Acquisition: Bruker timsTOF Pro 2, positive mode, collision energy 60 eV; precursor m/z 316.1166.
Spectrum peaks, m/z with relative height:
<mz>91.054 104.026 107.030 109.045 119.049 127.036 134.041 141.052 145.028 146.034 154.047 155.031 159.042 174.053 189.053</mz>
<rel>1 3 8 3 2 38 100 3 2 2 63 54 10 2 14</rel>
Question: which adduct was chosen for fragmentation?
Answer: [M+H]+
Question: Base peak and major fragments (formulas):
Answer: 189.053 C9H8F3O+, 159.042 C8H6F3+, 127.036 C7H5F2+
Question: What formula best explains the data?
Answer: C15H16F3NO3
Question: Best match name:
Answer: methyl 2-(cyclobutylformamido)-2-[2-(trifluoromethyl)phenyl]acetate
Question: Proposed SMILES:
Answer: COC(=O)C(NC(=O)C1CCC1)c1ccccc1C(F)(F)F
